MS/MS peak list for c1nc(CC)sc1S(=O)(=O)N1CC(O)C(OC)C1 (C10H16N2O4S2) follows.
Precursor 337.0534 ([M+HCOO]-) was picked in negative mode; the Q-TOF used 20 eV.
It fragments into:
110.005:6 112.988:6 176.990:8 180.034:36 291.047:100
